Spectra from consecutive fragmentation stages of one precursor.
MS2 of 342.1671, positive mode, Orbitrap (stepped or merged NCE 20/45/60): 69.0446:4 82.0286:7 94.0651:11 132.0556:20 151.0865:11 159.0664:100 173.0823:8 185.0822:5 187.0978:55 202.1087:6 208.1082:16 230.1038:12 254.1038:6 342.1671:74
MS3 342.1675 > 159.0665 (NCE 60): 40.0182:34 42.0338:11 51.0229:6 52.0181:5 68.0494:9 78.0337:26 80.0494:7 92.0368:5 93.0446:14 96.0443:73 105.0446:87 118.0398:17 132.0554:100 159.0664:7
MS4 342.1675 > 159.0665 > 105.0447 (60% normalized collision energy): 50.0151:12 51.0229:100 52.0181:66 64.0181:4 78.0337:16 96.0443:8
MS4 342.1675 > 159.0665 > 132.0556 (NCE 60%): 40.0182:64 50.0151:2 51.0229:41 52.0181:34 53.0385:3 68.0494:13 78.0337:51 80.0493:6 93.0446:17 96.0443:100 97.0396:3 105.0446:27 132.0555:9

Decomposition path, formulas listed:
C16H20N7O2+ -(C8H13N3O2)-> C8H7N4+ -(C2H2N2)-> C6H5N2+
C16H20N7O2+ -(C8H13N3O2)-> C8H7N4+ -(CHN)-> C7H6N3+
ADDUCT	[M+H]+
FORMULA	C16H19N7O2
SMILES	Cn1c(N2CCC(Nc3ncnn4cccc34)C2)cc(=O)n(C)c1=O
